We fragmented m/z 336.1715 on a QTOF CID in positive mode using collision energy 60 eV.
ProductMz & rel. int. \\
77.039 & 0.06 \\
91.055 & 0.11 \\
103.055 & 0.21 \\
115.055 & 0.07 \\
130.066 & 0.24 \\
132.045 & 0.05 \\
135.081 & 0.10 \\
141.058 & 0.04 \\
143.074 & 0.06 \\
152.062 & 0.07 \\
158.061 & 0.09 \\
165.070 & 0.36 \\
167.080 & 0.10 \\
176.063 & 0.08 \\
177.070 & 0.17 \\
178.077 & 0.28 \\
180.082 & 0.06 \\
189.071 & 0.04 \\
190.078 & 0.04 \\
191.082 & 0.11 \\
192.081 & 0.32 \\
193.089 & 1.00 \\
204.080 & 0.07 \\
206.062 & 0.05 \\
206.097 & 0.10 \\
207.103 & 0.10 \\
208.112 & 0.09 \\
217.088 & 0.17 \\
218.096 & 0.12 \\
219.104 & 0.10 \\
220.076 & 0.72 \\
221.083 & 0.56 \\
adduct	[M+H]+
neutral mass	335.1634
formula	C20H21N3O2
name	2-methoxy-2-phenyl-N-{3-[(1H-pyrazol-1-yl)methyl]phenyl}propanamide
smiles	COC(C)(C(=O)Nc1cccc(Cn2cccn2)c1)c1ccccc1
